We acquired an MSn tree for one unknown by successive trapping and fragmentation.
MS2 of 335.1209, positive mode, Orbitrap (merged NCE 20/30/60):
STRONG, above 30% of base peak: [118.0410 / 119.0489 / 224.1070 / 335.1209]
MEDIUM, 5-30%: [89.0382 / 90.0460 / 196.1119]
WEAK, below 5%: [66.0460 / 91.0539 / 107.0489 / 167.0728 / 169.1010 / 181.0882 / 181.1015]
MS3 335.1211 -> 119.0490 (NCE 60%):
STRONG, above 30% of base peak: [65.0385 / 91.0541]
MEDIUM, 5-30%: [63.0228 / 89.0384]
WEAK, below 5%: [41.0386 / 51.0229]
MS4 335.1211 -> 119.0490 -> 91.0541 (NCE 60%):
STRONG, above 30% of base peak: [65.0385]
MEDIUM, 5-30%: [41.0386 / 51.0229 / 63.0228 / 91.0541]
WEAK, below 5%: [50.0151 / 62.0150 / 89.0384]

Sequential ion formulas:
C20H19N2OS+ -(C12H12N2S)-> C8H7O+ -(CO)-> C7H7+
By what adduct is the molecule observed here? [M+H]+
What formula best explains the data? C20H18N2OS
Compound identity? N-(4-methylphenyl)-4-[(2-pyridinylthio)methyl]benzamide
Structural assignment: Cc1ccc(NC(=O)c2ccc(CSc3ccccn3)cc2)cc1
